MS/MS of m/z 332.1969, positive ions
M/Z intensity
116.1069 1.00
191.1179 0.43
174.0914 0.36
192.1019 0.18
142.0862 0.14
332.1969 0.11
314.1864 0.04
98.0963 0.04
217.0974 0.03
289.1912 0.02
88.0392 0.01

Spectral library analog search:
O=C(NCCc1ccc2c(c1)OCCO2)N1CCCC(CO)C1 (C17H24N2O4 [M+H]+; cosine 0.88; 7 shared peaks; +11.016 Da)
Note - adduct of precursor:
[M+H]+
Suggest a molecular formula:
C18H25N3O3
Equivalents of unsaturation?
8
Substructure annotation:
lactam; alcohol; urea; benzene ring; piperidine
What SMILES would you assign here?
O=C(NCc1cccc(N2CCCC2=O)c1)N1CCCC(CO)C1
Instrument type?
Orbitrap ID-X
Energy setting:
20% (normalized)
